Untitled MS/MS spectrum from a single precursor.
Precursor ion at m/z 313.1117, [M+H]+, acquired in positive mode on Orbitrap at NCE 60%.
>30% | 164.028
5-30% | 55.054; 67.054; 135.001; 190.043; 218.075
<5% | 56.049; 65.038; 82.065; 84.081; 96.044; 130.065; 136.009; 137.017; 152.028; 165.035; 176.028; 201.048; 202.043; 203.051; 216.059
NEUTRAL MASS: 312.1045
PRECURSOR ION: C16H17N4OS+
FORMULA: C16H16N4OS
SMILES: c1ccc(OCC2CCN(c3ncnc4sccc34)C2)nc1
